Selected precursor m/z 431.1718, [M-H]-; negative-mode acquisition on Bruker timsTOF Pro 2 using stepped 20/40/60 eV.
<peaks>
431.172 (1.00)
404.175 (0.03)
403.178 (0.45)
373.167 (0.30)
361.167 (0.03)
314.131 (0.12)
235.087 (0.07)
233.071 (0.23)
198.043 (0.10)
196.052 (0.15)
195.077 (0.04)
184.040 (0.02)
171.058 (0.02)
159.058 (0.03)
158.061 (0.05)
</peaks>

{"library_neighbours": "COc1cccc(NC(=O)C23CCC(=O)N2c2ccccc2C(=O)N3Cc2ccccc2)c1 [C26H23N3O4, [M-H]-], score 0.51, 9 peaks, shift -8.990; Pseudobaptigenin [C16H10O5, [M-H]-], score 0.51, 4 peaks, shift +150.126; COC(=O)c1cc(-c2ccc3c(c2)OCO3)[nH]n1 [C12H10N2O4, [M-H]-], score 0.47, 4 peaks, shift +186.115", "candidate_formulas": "C24H24N4O4 (-1.6 ppm), C16H26ClFN8O3 (-2.2 ppm), C16H33FN2O6S2 (+6.2 ppm), C16H28F4N4O3S (-6.4 ppm), C18H34ClFO6S (+9.7 ppm); 168 CHNOPSFCl formulas within 10 ppm", "formula": "C24H24N4O4", "fragments": "403.178 C23H23N4O3-, 373.167 C22H21N4O2-, 314.131 C20H16N3O-, 233.071 C15H9N2O-, 196.052 C11H6N3O-", "neutral_losses": "CO (carbon monoxide) to 403.178", "smiles": "CC(=O)N1CC(NC(=O)C23CCC(=O)N2c2ccccc2C(=O)N3Cc2ccccc2)C1", "name": "N-(1-acetylazetidin-3-yl)-4-benzyl-1,5-dioxo-1H,2H,3H,3aH,4H,5H-pyrrolo[1,2-a]quinazoline-3a-carboxamide"}
